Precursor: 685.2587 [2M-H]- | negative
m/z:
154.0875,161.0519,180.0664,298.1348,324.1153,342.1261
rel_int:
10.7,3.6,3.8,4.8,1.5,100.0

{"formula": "C18H18FN3O3", "fragments": "342.1261 C18H17FN3O3-; 180.0664 C9H10NO3-; 161.0519 C9H6FN2-; 154.0875 C8H12NO2-", "smiles": "O=C(O)C1CC12CCN(C(=O)c1c[nH]nc1-c1ccc(F)cc1)CC2", "name": "6-[3-(4-fluorophenyl)-1H-pyrazole-4-carbonyl]-6-azaspiro[2.5]octane-1-carboxylic acid", "instrument": "Bruker timsTOF Pro 2", "collision_energy": "stepped 20/40/60 eV", "ccs": "260.4"}
